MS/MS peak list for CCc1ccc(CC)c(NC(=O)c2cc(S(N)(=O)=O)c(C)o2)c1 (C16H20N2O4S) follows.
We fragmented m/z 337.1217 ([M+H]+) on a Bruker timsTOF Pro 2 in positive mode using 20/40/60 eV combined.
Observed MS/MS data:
337.1223 (999), 188.0019 (452), 144.9962 (164), 123.0085 (159), 170.9755 (133), 105.0707 (96), 309.0899 (85), 120.0815 (51), 79.0182 (51), 162.0226 (41), 148.1124 (40), 97.0291 (37), 190.0001 (34), 176.1080 (32), 158.0971 (32), 133.1018 (32)
